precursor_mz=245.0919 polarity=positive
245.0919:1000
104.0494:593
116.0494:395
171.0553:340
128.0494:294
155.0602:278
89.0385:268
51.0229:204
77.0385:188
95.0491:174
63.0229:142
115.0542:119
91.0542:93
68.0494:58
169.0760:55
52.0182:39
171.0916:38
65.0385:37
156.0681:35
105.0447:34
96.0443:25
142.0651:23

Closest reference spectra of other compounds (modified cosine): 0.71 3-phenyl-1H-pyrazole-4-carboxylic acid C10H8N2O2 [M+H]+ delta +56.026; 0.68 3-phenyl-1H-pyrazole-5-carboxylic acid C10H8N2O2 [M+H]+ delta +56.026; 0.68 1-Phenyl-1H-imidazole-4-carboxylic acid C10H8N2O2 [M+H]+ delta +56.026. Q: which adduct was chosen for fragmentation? [M+H]+. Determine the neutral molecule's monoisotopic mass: 244.0848. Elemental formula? C13H12N2O3. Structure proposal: O=C(O)c1nc(-c2ccccc2)n2c1COCC2. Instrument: Orbitrap ID-X, MSn scans merged into one pseudo-MS2. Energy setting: stepped or merged NCE 20/40/60.
